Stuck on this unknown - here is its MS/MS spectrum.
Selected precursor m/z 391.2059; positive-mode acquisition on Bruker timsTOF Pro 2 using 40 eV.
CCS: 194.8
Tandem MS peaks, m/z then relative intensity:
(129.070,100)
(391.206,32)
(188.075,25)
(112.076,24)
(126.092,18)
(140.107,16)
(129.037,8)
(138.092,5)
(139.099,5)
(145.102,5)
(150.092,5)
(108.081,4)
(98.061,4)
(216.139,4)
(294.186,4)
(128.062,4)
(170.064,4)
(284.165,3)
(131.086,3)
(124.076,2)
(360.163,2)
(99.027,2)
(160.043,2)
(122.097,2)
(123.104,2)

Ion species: [M+H]+
Neutral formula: C21H30N2O3S
What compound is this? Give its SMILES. C1CC2(CCS1(=O)=NC)CN(C(=O)CC1CCc3ccccc3C1)CCO2
